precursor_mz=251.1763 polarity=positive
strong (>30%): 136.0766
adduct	[M+H]+
neutral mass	250.1681
formula	C14H22N2O2
smiles	CCc1c(C(=O)NC2CCC(CO)C2)ccn1C
instrument	Bruker timsTOF Pro 2
collision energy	20 eV
